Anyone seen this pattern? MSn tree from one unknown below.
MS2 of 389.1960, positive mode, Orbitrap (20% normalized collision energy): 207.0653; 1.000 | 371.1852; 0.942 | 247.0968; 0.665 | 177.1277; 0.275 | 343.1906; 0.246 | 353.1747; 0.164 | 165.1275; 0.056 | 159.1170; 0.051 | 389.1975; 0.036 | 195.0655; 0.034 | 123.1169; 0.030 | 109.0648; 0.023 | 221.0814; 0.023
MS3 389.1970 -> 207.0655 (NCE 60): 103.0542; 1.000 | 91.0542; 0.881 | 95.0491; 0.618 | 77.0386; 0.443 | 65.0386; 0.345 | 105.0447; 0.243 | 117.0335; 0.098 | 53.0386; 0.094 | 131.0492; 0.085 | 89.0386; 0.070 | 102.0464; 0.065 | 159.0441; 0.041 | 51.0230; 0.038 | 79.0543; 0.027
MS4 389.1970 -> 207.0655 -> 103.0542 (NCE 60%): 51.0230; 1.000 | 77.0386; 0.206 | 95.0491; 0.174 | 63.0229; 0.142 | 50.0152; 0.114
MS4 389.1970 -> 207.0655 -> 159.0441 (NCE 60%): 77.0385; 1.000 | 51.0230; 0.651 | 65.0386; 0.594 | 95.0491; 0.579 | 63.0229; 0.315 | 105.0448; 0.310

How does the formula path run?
C22H29O6+ -(C11H18O2)-> C11H11O4+ -(C3H4O4)-> C8H7+
C22H29O6+ -(C11H18O2)-> C11H11O4+ -(CH4O2)-> C10H7O2+
Adduct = [M+H]+
Formula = C22H28O6
Smiles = COc1c(C)c2c(c(O)c1CC=C(C)CCC=C(C)CCC(=O)O)C(=O)OC2
Name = Mycophenolic acid IV
